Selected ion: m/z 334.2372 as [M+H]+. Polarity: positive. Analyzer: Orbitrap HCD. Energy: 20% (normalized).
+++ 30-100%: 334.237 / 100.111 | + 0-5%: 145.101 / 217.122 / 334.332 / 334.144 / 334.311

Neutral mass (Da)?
333.2304
Proposed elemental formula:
C20H31NO3
Key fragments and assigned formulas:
100.111 C6H14N+
Q: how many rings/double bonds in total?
6
Q: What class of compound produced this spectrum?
Benzenoids / Benzene and substituted derivatives
Translate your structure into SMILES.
CCN(CC)CCOCCOC(=O)C1(c2ccccc2)CCCC1
Proper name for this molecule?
carbetapentane
